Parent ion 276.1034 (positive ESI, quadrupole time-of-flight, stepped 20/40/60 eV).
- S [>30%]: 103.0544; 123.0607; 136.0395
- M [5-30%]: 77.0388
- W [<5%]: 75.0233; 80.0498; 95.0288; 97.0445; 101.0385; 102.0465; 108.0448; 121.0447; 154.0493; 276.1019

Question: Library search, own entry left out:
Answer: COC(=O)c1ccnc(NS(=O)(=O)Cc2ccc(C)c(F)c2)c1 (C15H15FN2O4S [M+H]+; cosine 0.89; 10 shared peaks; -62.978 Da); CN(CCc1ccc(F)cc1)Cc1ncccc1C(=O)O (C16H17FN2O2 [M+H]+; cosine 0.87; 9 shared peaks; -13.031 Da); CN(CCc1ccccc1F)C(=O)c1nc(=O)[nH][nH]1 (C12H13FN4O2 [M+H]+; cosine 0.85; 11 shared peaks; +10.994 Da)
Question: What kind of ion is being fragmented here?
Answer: [M+H]+
Question: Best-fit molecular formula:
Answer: C15H14FNO3
Question: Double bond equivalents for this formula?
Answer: 9
Question: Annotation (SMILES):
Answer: c1cc(C(=O)OCCc2ccc(F)cc2)c(=O)[nH]c1C
Question: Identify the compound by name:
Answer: 2-(4-fluorophenyl)ethyl 6-methyl-2-oxo-1,2-dihydropyridine-3-carboxylate
